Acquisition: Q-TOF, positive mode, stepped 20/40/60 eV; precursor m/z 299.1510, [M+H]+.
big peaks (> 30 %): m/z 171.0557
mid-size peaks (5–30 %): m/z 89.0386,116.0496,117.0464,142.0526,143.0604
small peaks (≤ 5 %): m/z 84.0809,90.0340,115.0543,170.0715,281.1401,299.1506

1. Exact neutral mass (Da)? 298.1430
2. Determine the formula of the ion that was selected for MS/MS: C16H19N4O2+
3. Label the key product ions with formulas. 171.0557 C10H7N2O+, 143.0604 C9H7N2+, 142.0526 C9H6N2+, 117.0464 C7H5N2+, 116.0496 C8H6N+
4. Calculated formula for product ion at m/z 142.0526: C9H6N2+
5. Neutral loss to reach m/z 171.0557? C6H12N2O
6. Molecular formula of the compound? C16H18N4O2
7. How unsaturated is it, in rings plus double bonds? 10
8. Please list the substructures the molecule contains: amide; lactam; benzene ring; pyrazole
9. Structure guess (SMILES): c1ccnn1-c1ccc(C(=O)NC2CCCCNC2=O)cc1
